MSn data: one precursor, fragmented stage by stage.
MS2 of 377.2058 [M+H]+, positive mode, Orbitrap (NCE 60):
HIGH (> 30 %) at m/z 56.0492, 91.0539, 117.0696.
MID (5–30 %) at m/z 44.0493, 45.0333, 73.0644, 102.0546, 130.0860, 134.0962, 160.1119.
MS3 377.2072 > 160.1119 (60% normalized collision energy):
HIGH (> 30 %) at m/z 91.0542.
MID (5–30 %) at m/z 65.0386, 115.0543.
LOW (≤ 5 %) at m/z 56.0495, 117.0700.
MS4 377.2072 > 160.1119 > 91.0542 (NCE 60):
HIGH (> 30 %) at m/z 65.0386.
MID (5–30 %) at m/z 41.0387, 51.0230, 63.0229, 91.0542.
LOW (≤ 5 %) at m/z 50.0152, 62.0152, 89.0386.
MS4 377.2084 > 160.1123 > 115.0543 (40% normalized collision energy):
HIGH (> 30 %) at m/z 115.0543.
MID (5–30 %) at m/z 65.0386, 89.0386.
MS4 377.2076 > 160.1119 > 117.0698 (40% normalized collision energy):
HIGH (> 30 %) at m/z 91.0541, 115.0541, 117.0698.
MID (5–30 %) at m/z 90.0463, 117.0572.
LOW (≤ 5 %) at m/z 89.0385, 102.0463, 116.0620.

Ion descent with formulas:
C20H29N2O5+ -(C9H15NO5)-> C11H14N+ -(C4H7N)-> C7H7+
C20H29N2O5+ -(C9H15NO5)-> C11H14N+ -(C2H7N)-> C9H7+
C20H29N2O5+ -(C9H15NO5)-> C11H14N+ -(C2H5N)-> C9H9+
{"formula": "C20H28N2O5", "class": "Amino acids, peptides, and analogues", "name": "enalapril", "smiles": "C(C)OC(=O)C(CCc1ccccc1)NC(C)C(=O)N1CCCC1C(=O)O"}
